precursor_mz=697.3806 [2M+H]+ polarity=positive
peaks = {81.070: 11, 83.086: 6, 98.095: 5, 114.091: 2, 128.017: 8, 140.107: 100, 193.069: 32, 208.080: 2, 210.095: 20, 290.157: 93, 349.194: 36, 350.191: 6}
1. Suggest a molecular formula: C19H28N2O2S
2. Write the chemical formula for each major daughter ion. 349.194 C19H29N2O2S+; 290.157 C17H24NOS+; 210.095 C11H16NOS+; 193.069 C11H13OS+; 140.107 C8H14NO+; 128.017 C5H6NOS+; 83.086 C6H11+; 81.070 C6H9+
3. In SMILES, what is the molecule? CC(=O)NC1CCC(NC(=O)c2csc(C3CCCCC3)c2)CC1
4. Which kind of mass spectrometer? Bruker timsTOF Pro 2
5. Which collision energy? 60 eV
6. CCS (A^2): 284.9
